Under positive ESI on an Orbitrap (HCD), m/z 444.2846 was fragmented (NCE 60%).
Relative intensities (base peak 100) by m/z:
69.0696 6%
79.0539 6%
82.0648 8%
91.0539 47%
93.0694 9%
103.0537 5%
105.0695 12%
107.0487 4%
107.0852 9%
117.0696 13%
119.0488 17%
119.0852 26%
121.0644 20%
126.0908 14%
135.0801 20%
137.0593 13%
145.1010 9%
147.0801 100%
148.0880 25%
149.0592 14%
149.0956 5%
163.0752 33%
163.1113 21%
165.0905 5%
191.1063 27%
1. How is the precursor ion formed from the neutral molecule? [M+H]+
2. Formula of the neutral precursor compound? C25H37N3O4
3. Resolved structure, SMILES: C1CCCC1NC(=O)CC1CCN(C(=O)NCc2cc3c(cc2OCC)CC(C)O3)CC1
